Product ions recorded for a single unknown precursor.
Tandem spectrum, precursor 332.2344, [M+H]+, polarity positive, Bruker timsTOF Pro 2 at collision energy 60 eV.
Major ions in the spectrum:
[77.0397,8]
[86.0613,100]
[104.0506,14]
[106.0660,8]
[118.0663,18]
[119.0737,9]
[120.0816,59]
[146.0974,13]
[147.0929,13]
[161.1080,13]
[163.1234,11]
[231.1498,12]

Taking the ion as [M+H]+, the neutral mass is 332.2344 - 1.0073 = 331.2271 Da.
13 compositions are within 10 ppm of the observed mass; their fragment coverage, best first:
C19H29N3O2 +3.5 ppm, 100%
C12H26FN9O +8.1 ppm, 75%
C24H29N -8.7 ppm, 46%
C16H30FN3O3 0.0 ppm, 36%
Best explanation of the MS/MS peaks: C19H29N3O2 (+3.5 ppm, RDBE 7).
Explained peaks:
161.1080 C10H13N2+, loss of C9H17NO2
147.0929 C9H11N2+, loss of C10H19NO2
146.0974 C10H12N+, loss of C9H18N2O2
120.0816 C8H10N+, loss of C11H20N2O2
118.0663 C8H8N+, loss of C11H22N2O2
104.0506 C7H6N+, loss of C12H24N2O2
86.0613 C4H8NO+, loss of C15H22N2O
Which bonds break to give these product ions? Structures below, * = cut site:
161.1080 *N1CCN(c2ccccc2)CC1
146.0974 *CCN(CC*)c1ccccc1
The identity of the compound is CCCCC(=O)NCCCC(=O)N1CCN(c2ccccc2)CC1, formula C19H29N3O2.
